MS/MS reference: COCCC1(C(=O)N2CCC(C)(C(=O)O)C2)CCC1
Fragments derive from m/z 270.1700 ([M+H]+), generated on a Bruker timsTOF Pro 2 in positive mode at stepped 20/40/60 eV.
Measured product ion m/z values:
"m/z","Abundance"
"77.039","77"
"79.054","349"
"81.033","23"
"81.070","999"
"82.065","29"
"83.049","29"
"83.086","91"
"84.081","51"
"113.096","806"
"122.096","30"
"128.070","31"
"136.112","30"
"141.092","963"
"164.107","164"
"165.114","102"
"166.122","26"
"210.113","718"
"238.144","438"
"270.170","203"
